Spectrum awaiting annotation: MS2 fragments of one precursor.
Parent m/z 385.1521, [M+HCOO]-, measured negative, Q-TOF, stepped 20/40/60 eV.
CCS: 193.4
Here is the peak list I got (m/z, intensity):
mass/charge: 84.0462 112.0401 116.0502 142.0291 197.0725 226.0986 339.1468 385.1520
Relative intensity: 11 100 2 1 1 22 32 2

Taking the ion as [M+HCOO]-, the neutral mass is 385.1521 - 44.9982 = 340.1539 Da.
10 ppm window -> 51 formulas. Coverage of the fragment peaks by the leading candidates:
C11H20N10OS -1.0 ppm, 100%
C18H20N4O3 +1.0 ppm, 100%
C16H17FN8 -6.2 ppm, 100%
C18H20F4N2 -7.0 ppm, 100%
C18H20N4O3 and C16H17FN8 tie on the fragments. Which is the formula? C18H20N4O3 (+1.0 ppm, RDBE 11).
Fragment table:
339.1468 C18H19N4O3-, loss of formic acid from the adduct (CH2O2)
226.0986 C13H12N3O-, loss of C6H9NO4
112.0401 C5H6NO2-, loss of C14H15N3O3
84.0462 C4H6NO-, loss of C15H15N3O4
Matched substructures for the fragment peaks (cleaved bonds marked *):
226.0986 *CN(*)C1CN(C(=O)Cc2cccc(C#N)c2)C1
Formula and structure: C18H20N4O3; CNC(=O)C1CC(=O)N(C2CN(C(=O)Cc3cccc(C#N)c3)C2)C1
